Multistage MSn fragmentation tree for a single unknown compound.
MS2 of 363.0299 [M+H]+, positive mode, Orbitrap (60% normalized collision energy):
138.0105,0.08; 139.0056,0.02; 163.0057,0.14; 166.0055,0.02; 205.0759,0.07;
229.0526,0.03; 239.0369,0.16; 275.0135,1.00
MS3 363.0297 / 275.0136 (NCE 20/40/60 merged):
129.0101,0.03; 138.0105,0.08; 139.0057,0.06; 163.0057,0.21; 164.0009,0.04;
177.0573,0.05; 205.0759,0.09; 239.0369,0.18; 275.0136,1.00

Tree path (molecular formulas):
C17H13Cl2N2O3+, minus C3H4O3 gives C14H9Cl2N2+
formula: C17H12Cl2N2O3
class: Organoheterocyclic compounds > Benzodiazepines > 1,4-benzodiazepines
name: Lorazepam acetate
smiles: CC(=O)OC1N=C(c2ccccc2Cl)c2cc(Cl)ccc2NC1=O
